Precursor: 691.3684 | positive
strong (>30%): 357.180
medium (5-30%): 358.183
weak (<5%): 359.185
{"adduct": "[2M+Na]+", "formula": "C18H26N2O4", "precursor_ion": "C36H52N4NaO8+", "instrument": "Bruker timsTOF Pro 2", "collision_energy": "20/40/60 eV combined", "ccs": "246.0"}
